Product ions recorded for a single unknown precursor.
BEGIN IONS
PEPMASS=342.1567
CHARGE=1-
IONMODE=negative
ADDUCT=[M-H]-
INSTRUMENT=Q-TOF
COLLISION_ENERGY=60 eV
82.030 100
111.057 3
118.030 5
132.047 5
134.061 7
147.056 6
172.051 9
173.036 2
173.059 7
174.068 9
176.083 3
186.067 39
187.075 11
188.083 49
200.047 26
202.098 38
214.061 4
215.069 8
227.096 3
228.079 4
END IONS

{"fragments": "188.083 C10H10N3O-; 186.067 C10H8N3O-; 82.030 C4H4NO-", "formula": "C17H21N5O3", "groups": "amide, pyridine, pyrazole", "smiles": "Cc1cc(CNC(=O)CCc2c(C)c3c(C)nn(C)c3[nH]c2=O)no1"}
